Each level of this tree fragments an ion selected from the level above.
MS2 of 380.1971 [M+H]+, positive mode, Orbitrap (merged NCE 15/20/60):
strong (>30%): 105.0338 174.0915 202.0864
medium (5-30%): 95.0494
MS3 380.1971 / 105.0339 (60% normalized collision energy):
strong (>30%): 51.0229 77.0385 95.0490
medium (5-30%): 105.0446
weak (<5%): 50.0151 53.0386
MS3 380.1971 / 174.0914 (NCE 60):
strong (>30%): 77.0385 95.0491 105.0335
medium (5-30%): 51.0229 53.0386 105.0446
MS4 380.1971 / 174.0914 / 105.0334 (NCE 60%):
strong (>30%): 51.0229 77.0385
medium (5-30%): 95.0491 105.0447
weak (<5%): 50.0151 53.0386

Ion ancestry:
C22H26N3O3+, minus C15H21N3O2 gives C7H5O+
C22H26N3O3+, minus C11H14N2O2 gives C11H12NO+, minus C4H7N gives C7H5O+
1. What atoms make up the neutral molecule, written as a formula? C22H25N3O3
2. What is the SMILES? CN(C)C(=O)Cc1ccc(NC(=O)C2CCCN2C(=O)c2ccccc2)cc1
